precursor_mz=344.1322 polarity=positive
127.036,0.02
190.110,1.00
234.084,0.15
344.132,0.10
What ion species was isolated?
[M+H]+
Which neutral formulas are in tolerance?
C17H15F2N5O (+1.3 ppm), C10H22ClN5O6 (-2.7 ppm), C9H22FN7O2S2 (-3.3 ppm), C12H18FN7O2S (+6.6 ppm); 63 CHNOPSFCl formulas within 10 ppm
Formula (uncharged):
C17H15F2N5O
What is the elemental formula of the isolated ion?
C17H16F2N5O+
Which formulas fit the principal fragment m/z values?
234.084 C12H10F2N3+
Ring/double-bond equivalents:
12
Resolved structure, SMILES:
Cc1cc(NC(=O)Cc2cc(F)ccc2F)n(-c2ccc(C)nn2)n1
Record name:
2-(2,5-difluorophenyl)-N-[3-methyl-1-(6-methylpyridazin-3-yl)-1H-pyrazol-5-yl]acetamide
Instrument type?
Bruker timsTOF Pro 2
Collision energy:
20 eV
Collision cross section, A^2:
176.8
